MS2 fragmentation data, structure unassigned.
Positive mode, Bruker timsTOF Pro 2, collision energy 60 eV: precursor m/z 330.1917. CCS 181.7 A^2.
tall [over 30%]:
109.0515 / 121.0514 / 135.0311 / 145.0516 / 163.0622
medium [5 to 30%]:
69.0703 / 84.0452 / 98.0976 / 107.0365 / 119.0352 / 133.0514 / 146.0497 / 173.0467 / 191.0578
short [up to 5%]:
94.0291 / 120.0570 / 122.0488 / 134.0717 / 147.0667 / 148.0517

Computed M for [M+H]+: 330.1917 - 1.0073 = 329.1844
Filtering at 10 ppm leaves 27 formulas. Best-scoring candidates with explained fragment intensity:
C17H23N5O2 -2.3 ppm, 99%
C15H28N3O3P -7.3 ppm, 100%
C16H28ClN3O2 -7.8 ppm, 99%
Parsimony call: C17H23N5O2 (-2.3 ppm, RDBE 9) beats C15H28N3O3P, which covers the fragments equally but needs more heteroatom kinds.
So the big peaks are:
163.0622 C7H7N4O+, loss of C10H17NO
145.0516 C7H5N4+, loss of C10H19NO2
135.0311 C5H3N4O+, loss of C12H21NO
121.0514 C5H5N4+, loss of C12H19NO2
109.0515 C4H5N4+, loss of C13H19NO2
Interpreted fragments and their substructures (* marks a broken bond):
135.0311 *C(=O)Nc1nn(*)cc1C#N
109.0515 *Nc1nn(*)cc1C#N
Confirmed: CC(C)n1cc(C#N)c(NC(=O)C2CC(=O)N(C3CCCC3)C2)n1 (C17H23N5O2).
